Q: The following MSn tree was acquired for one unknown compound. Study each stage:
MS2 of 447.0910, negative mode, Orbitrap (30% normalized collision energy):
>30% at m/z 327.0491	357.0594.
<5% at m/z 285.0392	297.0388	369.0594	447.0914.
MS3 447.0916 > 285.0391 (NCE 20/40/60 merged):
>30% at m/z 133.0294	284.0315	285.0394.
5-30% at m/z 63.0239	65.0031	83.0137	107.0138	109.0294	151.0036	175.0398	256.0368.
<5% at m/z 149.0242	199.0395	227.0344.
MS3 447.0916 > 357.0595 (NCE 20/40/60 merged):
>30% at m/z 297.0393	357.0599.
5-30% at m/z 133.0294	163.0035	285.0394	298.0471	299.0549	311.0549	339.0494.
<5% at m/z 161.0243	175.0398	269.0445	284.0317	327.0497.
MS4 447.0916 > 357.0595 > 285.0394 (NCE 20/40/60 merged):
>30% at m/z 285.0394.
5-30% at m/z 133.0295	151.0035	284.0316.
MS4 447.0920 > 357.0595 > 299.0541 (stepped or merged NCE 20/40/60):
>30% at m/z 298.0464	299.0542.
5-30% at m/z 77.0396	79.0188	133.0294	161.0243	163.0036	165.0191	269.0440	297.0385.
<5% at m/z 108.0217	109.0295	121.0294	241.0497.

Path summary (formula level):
C21H19O11- -(C6H10O5)-> C15H9O6-
C21H19O11- -(C3H6O3)-> C18H13O8- -(C3H4O2)-> C15H9O6-
C21H19O11- -(C3H6O3)-> C18H13O8- -(C2H2O2)-> C16H11O6-
ADDUCT	[M-H]-
FORMULA	C21H20O11
NAME	Orientin
SMILES	O=c1cc(-c2ccc(O)c(O)c2)oc2c(C3OC(CO)C(O)C(O)C3O)c(O)cc(O)c12
REPORTED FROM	Passiflora incarnata, Vitex polygama, Trollius chinensis, Retama sphaerocarpa and 89 more
